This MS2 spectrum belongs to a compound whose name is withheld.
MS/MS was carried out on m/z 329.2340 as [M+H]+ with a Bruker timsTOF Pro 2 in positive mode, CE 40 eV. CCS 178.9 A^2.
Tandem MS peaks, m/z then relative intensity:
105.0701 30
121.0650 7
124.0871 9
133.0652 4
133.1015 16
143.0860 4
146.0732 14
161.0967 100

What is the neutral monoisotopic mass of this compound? 328.2263. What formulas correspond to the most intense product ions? 161.0967 C11H13O+, 146.0732 C8H8N3+, 133.1015 C10H13+, 124.0871 C6H10N3+, 105.0701 C8H9+. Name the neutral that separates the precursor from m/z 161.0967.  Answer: C8H16N4. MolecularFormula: C19H28N4O. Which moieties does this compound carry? secondary amine, tertiary amine, benzene ring, pyrazole. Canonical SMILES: Cc1ccc2c(c1)OCCCC2NCC(c1cnn(C)c1)N(C)C.
